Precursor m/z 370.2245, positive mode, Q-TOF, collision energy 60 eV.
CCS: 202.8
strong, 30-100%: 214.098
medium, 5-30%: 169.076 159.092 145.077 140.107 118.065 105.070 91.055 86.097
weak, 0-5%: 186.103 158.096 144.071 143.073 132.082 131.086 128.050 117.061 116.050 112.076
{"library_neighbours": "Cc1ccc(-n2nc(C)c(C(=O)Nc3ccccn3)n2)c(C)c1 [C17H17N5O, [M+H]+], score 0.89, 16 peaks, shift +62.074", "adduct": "[M+H]+", "formula": "C20H27N5O2", "fragments": "214.098 C12H12N3O+; 169.076 C11H9N2+; 140.107 C8H14NO+; 105.070 C8H9+; 91.055 C7H7+; 86.097 C5H12N+", "smiles": "Cc1ccc(-n2nc(C)c(C(=O)NCCC(=O)N3CCCCC3)n2)c(C)c1"}
